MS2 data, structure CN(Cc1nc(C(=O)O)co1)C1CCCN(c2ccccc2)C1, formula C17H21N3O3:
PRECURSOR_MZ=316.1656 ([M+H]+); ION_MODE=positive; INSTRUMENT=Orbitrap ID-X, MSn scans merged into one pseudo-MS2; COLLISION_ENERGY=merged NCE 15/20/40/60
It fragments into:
"MZ","INTENSITY [%]","annotation"
"160.112","100","C11H14N+"
"132.081","21","C9H10N+"
"95.049","19",""
"104.049","17","C7H6N+"
"158.096","11","C11H12N+"
"77.039","10","C6H5+"
"51.023","9","C4H3+"
"130.065","7","C9H8N+"
"118.065","7","C8H8N+"
"316.166","4","C17H22N3O3+"
"91.054","4","C7H7+"
"117.057","3","C8H7N+"
"55.054","3","C4H7+"
"105.045","3","C6H5N2+"
"144.081","3","C10H10N+"
"106.065","2","C7H8N+"
